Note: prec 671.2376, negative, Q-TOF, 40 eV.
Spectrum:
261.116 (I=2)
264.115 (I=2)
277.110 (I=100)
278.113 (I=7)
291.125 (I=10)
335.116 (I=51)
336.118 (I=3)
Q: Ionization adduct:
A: [2M-H]-
Q: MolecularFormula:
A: C18H16N4O3
Q: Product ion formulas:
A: 335.116 C18H15N4O3-, 291.125 C17H15N4O-, 277.110 C16H13N4O-
Q: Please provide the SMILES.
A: Cn1cc(-c2ccnc(C=Cc3cccc(OCC(=O)O)c3)n2)cn1
